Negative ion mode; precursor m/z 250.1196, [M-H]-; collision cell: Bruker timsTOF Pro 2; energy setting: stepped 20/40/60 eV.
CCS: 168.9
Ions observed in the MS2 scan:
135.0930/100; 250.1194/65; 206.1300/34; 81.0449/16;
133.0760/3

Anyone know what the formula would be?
C12H17N3O3
Annotated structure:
CCN1C(=O)CCC(C(=O)O)C1c1ccnn1C
